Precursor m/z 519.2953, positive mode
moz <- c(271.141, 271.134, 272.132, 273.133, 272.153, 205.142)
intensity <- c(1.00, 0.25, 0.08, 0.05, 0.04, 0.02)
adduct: [2M+Na]+
formula: C14H20N2O2
precursor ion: C28H40N4NaO4+
instrument: Bruker timsTOF Pro 2
collision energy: 60 eV
ccs: 225.0
